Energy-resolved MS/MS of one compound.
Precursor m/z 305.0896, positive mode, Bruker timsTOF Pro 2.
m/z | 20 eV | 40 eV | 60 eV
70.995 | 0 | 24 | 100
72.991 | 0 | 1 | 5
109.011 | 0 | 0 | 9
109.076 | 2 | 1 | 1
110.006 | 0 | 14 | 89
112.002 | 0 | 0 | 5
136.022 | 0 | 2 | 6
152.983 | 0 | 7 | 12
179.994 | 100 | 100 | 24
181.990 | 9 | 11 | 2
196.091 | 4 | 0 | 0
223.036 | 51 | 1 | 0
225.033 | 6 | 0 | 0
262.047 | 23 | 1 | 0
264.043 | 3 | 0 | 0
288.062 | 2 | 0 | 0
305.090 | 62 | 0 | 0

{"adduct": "[M+H]+", "formula": "C14H16N4S2", "smiles": "Cc1cnn(CCNCc2csc(-c3cccs3)n2)c1"}
